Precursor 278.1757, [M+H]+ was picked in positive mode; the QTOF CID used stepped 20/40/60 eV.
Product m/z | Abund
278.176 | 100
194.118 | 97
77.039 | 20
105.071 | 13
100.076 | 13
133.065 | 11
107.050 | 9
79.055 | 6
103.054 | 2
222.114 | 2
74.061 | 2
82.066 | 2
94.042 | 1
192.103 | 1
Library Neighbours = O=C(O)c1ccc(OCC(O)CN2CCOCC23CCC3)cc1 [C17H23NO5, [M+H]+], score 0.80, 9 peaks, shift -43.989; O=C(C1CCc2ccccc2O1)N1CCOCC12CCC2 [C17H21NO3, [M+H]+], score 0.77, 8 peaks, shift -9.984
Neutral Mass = 277.1678
Formula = C16H23NO3
Fragments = 194.118 C11H16NO2+; 105.071 C8H9+; 77.039 C6H5+
Groups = alcohol; tertiary amine; benzene ring; morpholine
Smiles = OC(COc1ccccc1)CN1CCOCC1C1CC1
Name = 1-(3-cyclopropylmorpholin-4-yl)-3-phenoxypropan-2-ol
